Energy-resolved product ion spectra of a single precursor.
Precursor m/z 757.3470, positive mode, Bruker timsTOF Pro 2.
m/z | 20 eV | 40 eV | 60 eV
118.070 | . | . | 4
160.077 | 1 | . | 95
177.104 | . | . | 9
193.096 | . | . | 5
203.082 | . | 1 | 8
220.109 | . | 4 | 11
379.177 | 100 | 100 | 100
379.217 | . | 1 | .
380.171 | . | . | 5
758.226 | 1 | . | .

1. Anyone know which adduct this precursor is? [2M+H]+
2. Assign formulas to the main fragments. 379.177 C21H23N4O3+, 220.109 C11H14N3O2+, 160.077 C10H10NO+
3. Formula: C21H22N4O3
4. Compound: rac-(2R,3R)-1-methyl-5-oxo-N-(5-oxo-1-phenylpyrrolidin-3-yl)-2-(pyridin-3-yl)pyrrolidine-3-carboxamide
5. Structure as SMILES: CN1C(=O)CC(C(=O)NC2CC(=O)N(c3ccccc3)C2)C1c1cccnc1
